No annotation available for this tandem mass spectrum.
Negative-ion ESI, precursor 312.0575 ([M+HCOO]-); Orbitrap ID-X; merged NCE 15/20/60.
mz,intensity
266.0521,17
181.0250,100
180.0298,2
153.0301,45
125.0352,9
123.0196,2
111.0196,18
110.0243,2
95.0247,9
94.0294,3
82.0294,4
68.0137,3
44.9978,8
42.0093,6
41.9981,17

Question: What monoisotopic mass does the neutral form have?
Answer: 267.0604
Question: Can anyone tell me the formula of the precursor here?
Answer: C10H10N5O7-
Question: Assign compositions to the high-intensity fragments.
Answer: 181.0250 C7H5N2O4-, 153.0301 C6H5N2O3-, 111.0196 C4H3N2O2-
Question: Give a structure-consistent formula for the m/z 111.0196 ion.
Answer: C4H3N2O2-
Question: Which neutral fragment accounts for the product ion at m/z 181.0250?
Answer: C3H5N3O3
Question: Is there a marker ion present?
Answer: 41.9981 = cyanate
Question: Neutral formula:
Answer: C9H9N5O5
Question: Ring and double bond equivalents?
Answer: 8
Question: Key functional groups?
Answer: alcohol, pyrimidine
Question: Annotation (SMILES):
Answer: [N-]=[N+]=NC1(CO)OC2C(Oc3nc(=O)ccn32)C1O
